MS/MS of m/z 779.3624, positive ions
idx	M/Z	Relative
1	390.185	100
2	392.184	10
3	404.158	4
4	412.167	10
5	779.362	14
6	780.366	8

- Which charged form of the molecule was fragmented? [2M+H]+
- Determine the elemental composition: C20H27N3O3S
- Which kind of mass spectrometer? Bruker timsTOF Pro 2
- Which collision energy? 20 eV
- CCS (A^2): 264.8
